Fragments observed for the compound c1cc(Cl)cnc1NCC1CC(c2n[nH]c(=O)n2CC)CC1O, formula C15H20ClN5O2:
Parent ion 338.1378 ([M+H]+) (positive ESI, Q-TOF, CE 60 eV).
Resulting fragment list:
# S [30-100%]
77.0393 [C6H5+] 111.9954 [C5H3ClN+] 141.0225 [C6H6ClN2+] 164.0827 [C8H10N3O+]
# M [5-30%]
76.0186 [C5H2N+] 79.0550 [C6H7+] 86.0353 [C2H4N3O+] 94.0656 [C6H8N+] 98.0355 [C3H4N3O+] 104.0501 [C7H6N+] 106.0647 114.0114 [C5H5ClN+] 121.0770 129.0222 [C5H6ClN2+] 136.0516 149.0592
Collision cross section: 185.0
